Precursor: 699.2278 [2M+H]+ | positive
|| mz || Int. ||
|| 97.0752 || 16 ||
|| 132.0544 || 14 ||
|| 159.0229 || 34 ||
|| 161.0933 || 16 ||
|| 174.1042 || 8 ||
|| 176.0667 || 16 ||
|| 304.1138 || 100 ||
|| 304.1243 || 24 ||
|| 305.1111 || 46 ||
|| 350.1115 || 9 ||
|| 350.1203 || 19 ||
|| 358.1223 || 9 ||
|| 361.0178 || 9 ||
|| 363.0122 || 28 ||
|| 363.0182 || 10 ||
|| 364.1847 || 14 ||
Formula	C16H19N3O4S
Precursor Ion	C32H39N6O8S2+
Fragments	97.0752 C5H9N2+
Smiles	Cc1cccc2c1CCN(S(=O)(=O)c1cnn(C)c1C)C2C(=O)O
Instrument	Bruker timsTOF Pro 2
Collision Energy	60 eV
Ccs	251.0
